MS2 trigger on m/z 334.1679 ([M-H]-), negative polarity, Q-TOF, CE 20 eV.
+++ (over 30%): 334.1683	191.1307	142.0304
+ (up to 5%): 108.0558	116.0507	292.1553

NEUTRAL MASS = 335.1746
FORMULA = C19H21N5O
PRECURSOR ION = C19H20N5O-
GROUPS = amide; nitrile; benzene ring; piperidine
SMILES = Cc1ccc(NC2CCN(C(=O)Cc3ccc(C#N)cc3)CC2)nn1
